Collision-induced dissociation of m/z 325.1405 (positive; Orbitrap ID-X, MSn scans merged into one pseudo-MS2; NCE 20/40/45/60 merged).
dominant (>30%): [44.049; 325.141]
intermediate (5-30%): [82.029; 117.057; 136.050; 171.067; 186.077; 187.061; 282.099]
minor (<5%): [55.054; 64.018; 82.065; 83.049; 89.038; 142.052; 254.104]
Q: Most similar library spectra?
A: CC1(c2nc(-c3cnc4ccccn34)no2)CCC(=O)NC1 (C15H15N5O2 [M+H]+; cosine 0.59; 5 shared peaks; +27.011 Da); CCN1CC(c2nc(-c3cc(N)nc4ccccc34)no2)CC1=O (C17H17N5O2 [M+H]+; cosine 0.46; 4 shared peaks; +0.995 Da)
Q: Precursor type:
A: [M+H]+
Q: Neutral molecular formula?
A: C16H16N6O2
Q: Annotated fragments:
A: 282.099 C14H12N5O2+; 186.077 C9H8N5+; 136.050 C6H6N3O+; 44.049 C2H6N+
Q: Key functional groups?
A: secondary amine, pyridine, pyrrolidine, pyrazole
Q: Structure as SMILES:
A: c1cnn(-c2cc(-c3noc(C45CNCC4COC5)n3)ccn2)c1
